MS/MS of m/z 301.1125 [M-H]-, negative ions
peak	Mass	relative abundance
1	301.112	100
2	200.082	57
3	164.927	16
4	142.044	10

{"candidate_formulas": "C11H23FO6S (-0.5 ppm), C15H18N4OS (-1.2 ppm), C15H24ClO2P (-1.5 ppm), C9H21Cl2FN6 (+3.0 ppm), C10H18F4N4S (+3.1 ppm); 19 CHNOPSFCl formulas within 5 ppm", "formula": "C15H18N4OS", "precursor_ion": "C15H17N4OS-", "smiles": "CCCc1nsc(NC2CCc3ccccc3NC2=O)n1", "instrument": "Orbitrap ID-X", "collision_energy": "NCE 20%"}
